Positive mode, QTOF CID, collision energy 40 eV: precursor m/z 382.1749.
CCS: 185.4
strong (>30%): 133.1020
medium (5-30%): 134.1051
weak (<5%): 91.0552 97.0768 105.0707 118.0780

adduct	[M+H]+
neutral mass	381.1664
candidate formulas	C10H24F4N7O2P (+2.9 ppm), C19H22F3N3O2 (+3.2 ppm), C19H28FN3S2 (-8.5 ppm); 80 CHNOPSFCl formulas within 10 ppm
formula	C19H22F3N3O2
rdbe	9
groups	amide, benzene ring, trifluoromethyl
smiles	Cc1cc(C)c(CC(C(=O)Nc2cc(C(N)=O)n(C)c2)C(F)(F)F)c(C)c1
